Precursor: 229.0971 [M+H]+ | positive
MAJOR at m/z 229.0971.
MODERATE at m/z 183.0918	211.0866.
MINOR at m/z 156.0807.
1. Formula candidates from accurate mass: C13H12N2O2 (-0.2 ppm), C5H14ClFN6O (-1.5 ppm), C8H13ClN6 (+3.5 ppm), C8H15F3N2S (-4.3 ppm), C7H18Cl2N4 (-4.5 ppm); 7 CHNOPSFCl formulas within 5 ppm
2. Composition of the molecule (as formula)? C13H12N2O2
3. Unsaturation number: 9
4. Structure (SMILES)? C1(c2cnn(-c3ccccc3)c2)CC1C(=O)O
5. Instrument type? Orbitrap ID-X
6. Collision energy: NCE 20
